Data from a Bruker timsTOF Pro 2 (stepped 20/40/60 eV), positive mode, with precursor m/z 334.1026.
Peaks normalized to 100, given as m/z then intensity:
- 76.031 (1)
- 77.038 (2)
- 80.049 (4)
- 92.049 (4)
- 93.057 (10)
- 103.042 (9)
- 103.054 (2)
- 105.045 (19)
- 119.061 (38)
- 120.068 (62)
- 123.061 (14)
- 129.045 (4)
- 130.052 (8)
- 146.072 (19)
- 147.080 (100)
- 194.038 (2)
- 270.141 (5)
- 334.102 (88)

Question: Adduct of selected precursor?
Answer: [M+H]+
Question: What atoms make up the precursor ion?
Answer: C16H17FN3O2S+
Question: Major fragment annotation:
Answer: 146.072 C8H8N3+, 130.052 C8H6N2+, 129.045 C8H5N2+, 123.061 C8H8F+, 119.061 C7H7N2+
Question: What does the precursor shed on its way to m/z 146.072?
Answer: C8H9FO2S
Question: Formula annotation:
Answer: C16H16FN3O2S
Question: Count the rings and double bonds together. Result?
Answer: 10
Question: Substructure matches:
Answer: aniline nitrogen; sulfonamide; benzene ring; pyrazole; aryl fluoride
Question: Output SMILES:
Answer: Cc1ccc(CS(=O)(=O)Nc2cc3cn[nH]c3cc2C)cc1F
